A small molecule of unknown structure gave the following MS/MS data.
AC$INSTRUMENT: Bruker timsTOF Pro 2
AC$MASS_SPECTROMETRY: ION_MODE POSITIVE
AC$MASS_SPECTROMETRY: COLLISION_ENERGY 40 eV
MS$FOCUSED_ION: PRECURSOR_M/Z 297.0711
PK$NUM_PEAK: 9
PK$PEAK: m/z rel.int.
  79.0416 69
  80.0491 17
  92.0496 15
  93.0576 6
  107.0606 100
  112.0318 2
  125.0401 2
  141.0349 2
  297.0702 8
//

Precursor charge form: [M+H]+
Suggest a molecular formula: C13H13FN2O3S
Annotation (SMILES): COc1cc(S(=O)(=O)NCc2cccnc2)ccc1F
